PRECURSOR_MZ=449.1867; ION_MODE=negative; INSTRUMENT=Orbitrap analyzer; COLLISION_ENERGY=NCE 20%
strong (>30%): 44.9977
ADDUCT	[M+HCOO]-
CANDIDATE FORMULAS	C15H31F2N2O6P (-0.7 ppm), C20H28N4O3S (+0.7 ppm), C13H28N10OS2 (-1.0 ppm), C21H29N2O4P (+5.0 ppm); 59 CHNOPSFCl formulas within 5 ppm
FORMULA	C20H28N4O3S
SMILES	Cn1cc(S(=O)(=O)N2CCCN(C(=O)c3ccc(C(C)(C)C)cc3)CC2)cn1
